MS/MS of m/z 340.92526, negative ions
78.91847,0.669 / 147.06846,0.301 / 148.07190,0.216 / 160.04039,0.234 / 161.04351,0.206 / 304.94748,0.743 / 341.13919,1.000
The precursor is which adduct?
[M+Cl]-
Formula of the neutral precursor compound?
C13H8BrClN2
Contained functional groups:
benzene ring; imidazole; aryl chloride; aryl bromide
SMILES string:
c1cc(Cl)cc2[nH]c(-c3cccc(Br)c3)nc12
Which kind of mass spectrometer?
Orbitrap ID-X
Which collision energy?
NCE 20/60 merged
